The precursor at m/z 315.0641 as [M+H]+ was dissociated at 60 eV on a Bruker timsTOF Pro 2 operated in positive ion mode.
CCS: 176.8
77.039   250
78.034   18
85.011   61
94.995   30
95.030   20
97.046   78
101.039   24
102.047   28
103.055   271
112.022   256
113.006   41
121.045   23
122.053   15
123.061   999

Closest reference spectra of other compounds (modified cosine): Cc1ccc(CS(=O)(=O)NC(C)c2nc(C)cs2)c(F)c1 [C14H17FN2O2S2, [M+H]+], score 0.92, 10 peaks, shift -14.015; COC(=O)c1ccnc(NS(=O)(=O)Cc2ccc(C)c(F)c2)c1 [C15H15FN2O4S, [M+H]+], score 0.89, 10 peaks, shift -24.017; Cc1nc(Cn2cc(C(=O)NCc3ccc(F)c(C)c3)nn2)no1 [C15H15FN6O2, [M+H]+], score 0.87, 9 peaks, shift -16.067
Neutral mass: 314.0559
Possible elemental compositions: C11H9F3N6S (+2.1 ppm), C13H15FN2O2S2 (+2.9 ppm), C11H7ClN10 (+7.8 ppm); 80 CHNOPSFCl formulas within 10 ppm
Provide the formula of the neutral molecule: C13H15FN2O2S2
Precursor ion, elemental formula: C13H16FN2O2S2+
Output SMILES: Cc1cc(CNCc2ccc(S(N)(=O)=O)s2)ccc1F
